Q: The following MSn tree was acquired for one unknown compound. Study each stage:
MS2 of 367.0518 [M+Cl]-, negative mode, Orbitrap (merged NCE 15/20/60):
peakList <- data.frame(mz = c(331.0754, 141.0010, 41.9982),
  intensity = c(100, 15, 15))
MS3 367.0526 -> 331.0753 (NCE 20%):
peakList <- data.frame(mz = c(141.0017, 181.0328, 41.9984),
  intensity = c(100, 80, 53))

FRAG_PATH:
C16H16ClN2O4S- -(ClH)-> C16H15N2O4S-
Q: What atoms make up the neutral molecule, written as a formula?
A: C16H16N2O4S
Q: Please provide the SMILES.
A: O=C(NOCc1cccnc1)C1CCS(=O)(=O)c2ccccc21
